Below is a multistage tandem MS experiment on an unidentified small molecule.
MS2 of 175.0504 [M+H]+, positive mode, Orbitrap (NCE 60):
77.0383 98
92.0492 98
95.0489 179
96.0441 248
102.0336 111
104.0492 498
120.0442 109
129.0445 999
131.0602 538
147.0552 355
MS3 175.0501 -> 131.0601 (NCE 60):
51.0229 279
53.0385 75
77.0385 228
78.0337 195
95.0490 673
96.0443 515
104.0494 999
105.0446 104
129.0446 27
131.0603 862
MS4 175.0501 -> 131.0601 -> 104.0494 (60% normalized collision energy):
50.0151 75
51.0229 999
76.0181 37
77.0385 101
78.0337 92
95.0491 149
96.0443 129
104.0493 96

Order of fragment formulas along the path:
C9H7N2O2+ -(CO2)-> C8H7N2+ -(CHN)-> C7H6N+
formula: C9H6N2O2
smiles: O=C(O)c1cnc2cccnc2c1
name: 1,5-Naphthyridine-3-carboxylic acid
